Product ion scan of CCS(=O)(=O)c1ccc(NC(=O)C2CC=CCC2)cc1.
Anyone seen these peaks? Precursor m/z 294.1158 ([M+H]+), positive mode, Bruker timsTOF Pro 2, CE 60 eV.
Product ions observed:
77.0389	39	C6H5+
79.0545	71	C6H7+
81.0339	44	C5H5O+
81.0702	78	C6H9+
93.0576	38	C6H7N+
94.9954	25	C5H3S+
108.0445	100	C6H6NO+
122.9898	29	C6H3OS+
Ion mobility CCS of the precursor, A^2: 175.3
